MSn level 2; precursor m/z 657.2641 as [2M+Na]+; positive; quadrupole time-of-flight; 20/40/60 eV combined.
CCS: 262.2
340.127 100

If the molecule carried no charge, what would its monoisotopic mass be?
317.1376
Q: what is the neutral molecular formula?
C16H19N3O4
Can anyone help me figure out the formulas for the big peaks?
340.127 C16H19N3NaO4+
